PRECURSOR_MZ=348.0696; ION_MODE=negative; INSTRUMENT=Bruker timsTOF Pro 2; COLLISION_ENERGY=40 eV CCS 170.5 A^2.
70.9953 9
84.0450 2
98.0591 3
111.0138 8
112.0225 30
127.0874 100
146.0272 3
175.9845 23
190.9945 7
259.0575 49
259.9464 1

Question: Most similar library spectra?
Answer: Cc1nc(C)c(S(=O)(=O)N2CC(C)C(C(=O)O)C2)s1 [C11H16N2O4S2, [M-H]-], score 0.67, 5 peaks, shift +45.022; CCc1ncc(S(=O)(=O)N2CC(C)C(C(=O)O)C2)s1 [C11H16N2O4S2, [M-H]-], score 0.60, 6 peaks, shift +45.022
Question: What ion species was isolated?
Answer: [M+HCOO]-
Question: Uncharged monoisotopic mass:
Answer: 303.0711
Question: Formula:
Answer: C11H17N3O3S2
Question: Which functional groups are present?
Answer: amide, sulfonamide, pyrrolidine, thiazole
Question: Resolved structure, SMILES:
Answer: c1(C)nc(C)sc1S(=O)(=O)N1CC(C)C(C(N)=O)C1
